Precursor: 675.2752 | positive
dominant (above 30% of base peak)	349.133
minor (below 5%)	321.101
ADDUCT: [2M+Na]+
FORMULA: C19H19FN2O2
PRECURSOR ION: C38H38F2N4NaO4+
SMILES: Cc1ccccc1C1(C(=O)Nc2ccc(F)c(C(N)=O)c2)CCC1
NAME: 2-fluoro-5-[1-(2-methylphenyl)cyclobutaneamido]benzamide
INSTRUMENT: Bruker timsTOF Pro 2
COLLISION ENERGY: 40 eV
CCS: 250.6
